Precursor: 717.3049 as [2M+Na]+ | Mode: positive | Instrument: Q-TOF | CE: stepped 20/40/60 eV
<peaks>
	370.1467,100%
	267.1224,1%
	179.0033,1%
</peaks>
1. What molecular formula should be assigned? C14H20F3N5O2
2. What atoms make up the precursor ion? C28H40F6N10NaO4+
